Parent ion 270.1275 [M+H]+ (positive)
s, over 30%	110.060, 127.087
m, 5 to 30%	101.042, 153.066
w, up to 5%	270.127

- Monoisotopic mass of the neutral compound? 269.1198
- Possible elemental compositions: C12H19N3O2S (+1.6 ppm), C11H21ClFNO3 (+3.1 ppm), C7H14F3N7O (-3.6 ppm), C12H16FN3O3 (+9.9 ppm); 19 CHNOPSFCl formulas within 10 ppm
- Write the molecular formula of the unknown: C12H19N3O2S
- Major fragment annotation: 153.066 C7H9N2O2+, 127.087 C6H11N2O+, 110.060 C6H8NO+
- In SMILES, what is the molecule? C(NC(=O)NCC1CCCS1)c1nc(C)c(C)o1
- MS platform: Bruker timsTOF Pro 2
- Energy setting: 20 eV
- CCS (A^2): 163.3
